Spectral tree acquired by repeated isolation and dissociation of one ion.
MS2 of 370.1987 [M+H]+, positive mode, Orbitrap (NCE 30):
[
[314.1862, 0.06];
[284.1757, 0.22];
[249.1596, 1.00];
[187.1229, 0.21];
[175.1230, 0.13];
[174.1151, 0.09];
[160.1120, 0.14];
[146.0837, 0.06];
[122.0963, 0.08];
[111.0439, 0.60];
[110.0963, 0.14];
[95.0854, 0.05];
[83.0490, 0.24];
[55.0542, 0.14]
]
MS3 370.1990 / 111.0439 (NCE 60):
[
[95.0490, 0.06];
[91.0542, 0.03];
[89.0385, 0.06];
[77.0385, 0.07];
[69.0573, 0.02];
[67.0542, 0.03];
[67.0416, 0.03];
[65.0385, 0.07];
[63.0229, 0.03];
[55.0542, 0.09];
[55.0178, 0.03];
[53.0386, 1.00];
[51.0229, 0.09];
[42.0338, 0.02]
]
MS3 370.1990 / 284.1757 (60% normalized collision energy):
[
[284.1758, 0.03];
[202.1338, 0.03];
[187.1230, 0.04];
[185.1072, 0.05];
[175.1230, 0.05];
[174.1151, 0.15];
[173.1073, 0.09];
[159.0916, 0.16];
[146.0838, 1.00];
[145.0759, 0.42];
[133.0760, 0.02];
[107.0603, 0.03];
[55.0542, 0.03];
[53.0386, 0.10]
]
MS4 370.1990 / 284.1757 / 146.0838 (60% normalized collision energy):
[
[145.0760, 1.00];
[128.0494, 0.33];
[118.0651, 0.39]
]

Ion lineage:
C18H24N7O2+, minus C12H17N7 gives C6H7O2+
formula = C18H23N7O2
smiles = O=C(NCC12CCCC1CN(c1ccc3nnnn3n1)C2)C1=CCOCC1
